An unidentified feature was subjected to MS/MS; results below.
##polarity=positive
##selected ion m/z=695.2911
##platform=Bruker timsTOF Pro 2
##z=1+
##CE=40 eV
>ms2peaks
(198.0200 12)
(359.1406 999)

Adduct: [2M+Na]+
Formula: C17H24N2O3S
Smiles: CN(CC1(c2ccccc2)CC1)C(=O)NCC1CCCS1(=O)=O
Name: 1-[(1,1-dioxo-1lambda6-thiolan-2-yl)methyl]-3-methyl-3-[(1-phenylcyclopropyl)methyl]urea
